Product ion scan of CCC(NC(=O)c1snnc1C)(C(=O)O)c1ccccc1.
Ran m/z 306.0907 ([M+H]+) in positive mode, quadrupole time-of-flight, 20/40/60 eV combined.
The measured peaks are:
INTENSE (>30%): [101.0169 [C3H5N2S+] 260.0858 [C13H14N3OS+] 306.0913 [C14H16N3O3S+]]
MODERATE (5-30%): [79.0547 [C6H7+] 91.0543 [C7H7+] 115.0544 [C9H7+] 117.0702 [C9H9+] 142.0656 [C10H8N+] 144.0233 [C4H6N3OS+] 160.0766 [C10H10NO+]]
FAINT (<5%): [107.0497 [C7H7O+] 135.0816 [C9H11O+]]
Ion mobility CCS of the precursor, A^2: 168.2
